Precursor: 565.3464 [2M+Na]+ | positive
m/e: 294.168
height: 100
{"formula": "C14H25NO4", "instrument": "Bruker timsTOF Pro 2", "collision_energy": "20 eV", "ccs": "236.9"}
